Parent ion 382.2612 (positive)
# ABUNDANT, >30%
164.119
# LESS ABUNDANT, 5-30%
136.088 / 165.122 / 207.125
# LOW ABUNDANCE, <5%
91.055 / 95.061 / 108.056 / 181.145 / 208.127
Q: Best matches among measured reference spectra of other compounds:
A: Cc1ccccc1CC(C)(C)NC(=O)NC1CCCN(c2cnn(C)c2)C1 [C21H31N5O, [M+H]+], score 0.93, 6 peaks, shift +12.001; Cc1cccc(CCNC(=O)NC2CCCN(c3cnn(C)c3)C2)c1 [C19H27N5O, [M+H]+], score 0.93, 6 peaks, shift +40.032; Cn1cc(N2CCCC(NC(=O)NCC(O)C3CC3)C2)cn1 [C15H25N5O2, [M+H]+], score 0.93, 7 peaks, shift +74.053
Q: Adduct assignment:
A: [M+H]+
Q: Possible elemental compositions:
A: C22H31N5O (+2.8 ppm), C16H33F2N5O3 (-3.2 ppm), C14H30F3N9 (-9.7 ppm); 24 CHNOPSFCl formulas within 10 ppm
Q: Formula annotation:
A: C22H31N5O
Q: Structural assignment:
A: Cn1cc(N2CCCC(NC(=O)NCC3(Cc4ccccc4)CCC3)C2)cn1
Q: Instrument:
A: Bruker timsTOF Pro 2
Q: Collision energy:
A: 40 eV
Q: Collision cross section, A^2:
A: 196.2
